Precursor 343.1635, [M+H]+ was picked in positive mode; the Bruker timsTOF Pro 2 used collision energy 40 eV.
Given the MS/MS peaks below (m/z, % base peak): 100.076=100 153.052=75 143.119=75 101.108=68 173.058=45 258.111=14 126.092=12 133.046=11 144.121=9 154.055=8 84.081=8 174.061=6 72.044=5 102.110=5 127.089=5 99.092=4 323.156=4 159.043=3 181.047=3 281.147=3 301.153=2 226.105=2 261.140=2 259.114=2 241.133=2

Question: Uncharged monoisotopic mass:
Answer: 342.1555
Question: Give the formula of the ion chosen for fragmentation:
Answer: C17H22F3N2O2+
Question: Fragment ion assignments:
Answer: 258.111 C13H15F3NO+, 173.058 C9H8F3+, 143.119 C7H15N2O+, 101.108 C5H13N2+, 100.076 C5H10NO+
Question: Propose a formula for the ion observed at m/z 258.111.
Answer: C13H15F3NO+
Question: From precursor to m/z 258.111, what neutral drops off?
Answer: C4H7NO
Question: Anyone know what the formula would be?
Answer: C17H21F3N2O2
Question: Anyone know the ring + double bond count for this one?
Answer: 7
Question: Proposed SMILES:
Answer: CC(=O)N1CCCN(C(=O)CCc2ccc(C(F)(F)F)cc2)CC1
